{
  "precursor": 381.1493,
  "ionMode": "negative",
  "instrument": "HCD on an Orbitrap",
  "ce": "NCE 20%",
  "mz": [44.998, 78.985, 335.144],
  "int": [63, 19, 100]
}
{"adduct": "[M+HCOO]-", "formula": "C17H24N2O3S", "smiles": "O=C(NC1CCS(=O)(=O)C1)N1CCC(Cc2ccccc2)CC1", "name": "4-benzyl-N-(1,1-dioxo-1lambda6-thiolan-3-yl)piperidine-1-carboxamide"}
